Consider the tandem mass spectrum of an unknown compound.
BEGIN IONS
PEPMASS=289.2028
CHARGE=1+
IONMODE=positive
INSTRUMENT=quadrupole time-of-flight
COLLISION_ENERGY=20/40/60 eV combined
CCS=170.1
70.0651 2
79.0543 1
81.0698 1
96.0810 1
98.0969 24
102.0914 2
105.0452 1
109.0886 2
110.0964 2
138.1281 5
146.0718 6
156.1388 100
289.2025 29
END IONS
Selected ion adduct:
[M+H]+
Predicted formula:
C16H24N4O
In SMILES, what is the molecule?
CC(O)CN1CCC(CN(C)c2ncccc2C#N)CC1
